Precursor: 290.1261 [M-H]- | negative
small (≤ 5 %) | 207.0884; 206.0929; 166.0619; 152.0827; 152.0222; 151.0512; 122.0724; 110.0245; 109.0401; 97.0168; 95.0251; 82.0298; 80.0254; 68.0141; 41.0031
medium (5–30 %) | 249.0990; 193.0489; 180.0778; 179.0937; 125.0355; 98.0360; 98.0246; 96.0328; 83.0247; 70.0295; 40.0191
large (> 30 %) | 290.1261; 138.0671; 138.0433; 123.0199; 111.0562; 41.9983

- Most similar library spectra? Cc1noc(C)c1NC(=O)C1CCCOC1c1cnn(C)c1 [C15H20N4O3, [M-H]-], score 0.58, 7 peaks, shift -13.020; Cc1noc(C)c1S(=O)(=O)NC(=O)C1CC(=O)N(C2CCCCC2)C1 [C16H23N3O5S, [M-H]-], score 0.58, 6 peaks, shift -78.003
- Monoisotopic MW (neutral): 291.1331
- Which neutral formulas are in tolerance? C13H17N5O3 (+0.8 ppm), C11H19F2N5S (+1.6 ppm), C8H20F3N5OS (-2.4 ppm), C13H25NO2S2 (+2.4 ppm); 9 CHNOPSFCl formulas within 5 ppm
- MolecularFormula: C13H17N5O3
- Elucidated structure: Cc1noc(C)c1NC(=O)Cn1nc2n(c1=O)CCCC2
- Instrument: Orbitrap ID-X, MSn scans merged into one pseudo-MS2
- CE: NCE 20/30/40/60 merged
